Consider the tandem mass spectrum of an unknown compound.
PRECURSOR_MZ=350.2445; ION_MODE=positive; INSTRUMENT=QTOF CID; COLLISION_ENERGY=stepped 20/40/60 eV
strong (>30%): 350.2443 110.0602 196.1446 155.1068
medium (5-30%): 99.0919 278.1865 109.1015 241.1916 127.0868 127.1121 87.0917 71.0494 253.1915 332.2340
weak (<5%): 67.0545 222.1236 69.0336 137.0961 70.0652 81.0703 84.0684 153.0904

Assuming [M+H]+, subtracting the adduct gives 350.2445 - 1.0073 = 349.2372 Da for the neutral.
17 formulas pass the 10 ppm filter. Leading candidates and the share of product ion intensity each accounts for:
C12H31N9OS 0.0 ppm, 78%
C19H31N3O3 +2.0 ppm, 99%
C13H32N7O2P +4.9 ppm, 97%
C12H28FN9O2 +6.4 ppm, 91%
Tie-break: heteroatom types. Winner C19H31N3O3 (+2.0 ppm, RDBE 6); runner-up C13H32N7O2P needs more element kinds.
Fragment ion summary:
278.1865 C15H24N3O2+, loss of C4H8O
241.1916 C13H25N2O2+, loss of C6H7NO
196.1446 C10H18N3O+, loss of C9H14O2
155.1068 C9H15O2+, loss of C10H17N3O
127.1121 C8H15O+, loss of C11H17N3O2
127.0868 C6H11N2O+, loss of C13H21NO2
110.0602 C6H8NO+, loss of C13H24N2O2
109.1015 C8H13+, loss of C11H19N3O3
99.0919 C5H11N2+, loss of C14H21NO3
Possible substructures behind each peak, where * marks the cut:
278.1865 *CCCC(*)C(=O)N1CCN(Cc2nc(C)c(C)o2)CC1
241.1916 *N1CCN(C(=O)C2CCCOC2C(C)C)CC1
196.1446 *N1CCN(Cc2nc(C)c(C)o2)CC1
155.1068 *C(=O)C1CCCOC1C(C)C
Solution: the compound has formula C19H31N3O3 and SMILES Cc1nc(CN2CCN(C(=O)C3CCCOC3C(C)C)CC2)oc1C.
